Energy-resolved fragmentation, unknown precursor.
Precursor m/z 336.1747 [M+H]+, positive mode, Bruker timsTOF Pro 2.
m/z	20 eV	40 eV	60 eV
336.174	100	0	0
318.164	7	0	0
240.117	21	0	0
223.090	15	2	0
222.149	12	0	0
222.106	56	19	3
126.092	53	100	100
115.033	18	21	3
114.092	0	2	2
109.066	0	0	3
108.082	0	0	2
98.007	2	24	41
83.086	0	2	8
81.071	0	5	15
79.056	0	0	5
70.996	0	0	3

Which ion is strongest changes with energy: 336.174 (C17H26N3O2S+) at the low end, 126.092 (C7H12NO+) at the high end.
Q: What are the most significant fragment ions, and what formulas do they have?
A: 240.117 C11H18N3OS+; 223.090 C11H15N2OS+; 222.149 C13H20NO2+; 222.106 C11H16N3S+; 126.092 C7H12NO+; 115.033 C4H7N2S+; 98.007 C4H4NS+; 81.071 C6H9+
Q: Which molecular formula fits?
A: C17H25N3O2S
Q: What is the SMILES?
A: O=C(NCc1cscn1)C1CCC(NC(=O)C2CCCC2)CC1
